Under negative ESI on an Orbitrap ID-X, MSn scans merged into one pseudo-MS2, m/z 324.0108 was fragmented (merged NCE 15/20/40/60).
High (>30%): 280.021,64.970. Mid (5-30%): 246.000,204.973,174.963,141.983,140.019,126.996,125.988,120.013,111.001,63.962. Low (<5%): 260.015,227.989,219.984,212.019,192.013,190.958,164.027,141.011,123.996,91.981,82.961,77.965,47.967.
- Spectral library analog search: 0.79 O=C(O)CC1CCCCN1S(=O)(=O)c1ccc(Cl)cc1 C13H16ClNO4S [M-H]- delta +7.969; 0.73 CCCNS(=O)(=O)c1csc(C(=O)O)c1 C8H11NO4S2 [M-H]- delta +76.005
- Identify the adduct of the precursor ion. [M-H]-
- Possible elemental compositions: C7H18Cl2N3O3PS (-0.9 ppm), C11H13ClFNO5S (-1.9 ppm), C12H5F6NO3 (+2.2 ppm), C11H11Cl2F2N3O2 (-4.8 ppm); 44 CHNOPSFCl formulas within 5 ppm
- Best-fit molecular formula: C11H13ClFNO5S
- Translate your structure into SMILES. COc1c(C(=O)O)cc(Cl)cc1S(=O)(=O)NCCCF
- What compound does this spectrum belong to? 5-chloro-3-[(3-fluoropropyl)sulfamoyl]-2-methoxybenzoic acid
